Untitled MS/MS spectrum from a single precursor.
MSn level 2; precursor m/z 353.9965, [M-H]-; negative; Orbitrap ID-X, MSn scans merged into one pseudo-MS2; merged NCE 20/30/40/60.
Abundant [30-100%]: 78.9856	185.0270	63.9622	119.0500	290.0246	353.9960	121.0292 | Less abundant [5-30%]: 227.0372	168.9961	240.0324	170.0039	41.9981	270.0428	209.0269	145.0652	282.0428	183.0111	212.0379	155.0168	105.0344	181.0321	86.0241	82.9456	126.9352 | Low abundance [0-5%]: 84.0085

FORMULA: C12H15Cl2NO5S
NAME: thiamphenicol
SMILES: CS(=O)(=O)c1ccc(C(O)C(CO)NC(=O)C(Cl)Cl)cc1
